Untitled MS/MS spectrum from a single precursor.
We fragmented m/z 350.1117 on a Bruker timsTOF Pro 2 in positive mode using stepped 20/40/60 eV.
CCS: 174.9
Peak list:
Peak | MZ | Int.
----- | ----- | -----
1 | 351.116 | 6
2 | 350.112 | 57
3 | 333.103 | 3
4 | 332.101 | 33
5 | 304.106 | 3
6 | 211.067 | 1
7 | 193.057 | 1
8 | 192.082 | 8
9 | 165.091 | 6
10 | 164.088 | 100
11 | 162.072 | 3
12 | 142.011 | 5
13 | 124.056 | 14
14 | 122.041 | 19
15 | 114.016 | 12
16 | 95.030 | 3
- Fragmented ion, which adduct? [M+H]+
- Best-fit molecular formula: C17H14F3N3O2
- Known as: 3,5-difluoro-N-[1-(2-fluorophenyl)-2-oxopiperidin-3-yl]pyridine-2-carboxamide
- Putative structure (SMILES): O=C(NC1CCCN(c2ccccc2F)C1=O)c1ncc(F)cc1F
